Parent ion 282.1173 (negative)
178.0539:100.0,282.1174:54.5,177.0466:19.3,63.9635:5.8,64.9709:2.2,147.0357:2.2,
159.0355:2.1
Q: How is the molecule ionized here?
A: [M-H]-
Q: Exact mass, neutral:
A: 283.1242
Q: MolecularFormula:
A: C14H21NO3S
Q: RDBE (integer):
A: 5
Q: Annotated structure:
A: c1ccc(C)c(CS(=O)(=O)NC2CCC(OC)C2)c1
Q: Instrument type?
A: Bruker timsTOF Pro 2
Q: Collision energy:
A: stepped 20/40/60 eV
Q: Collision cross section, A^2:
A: 167.1
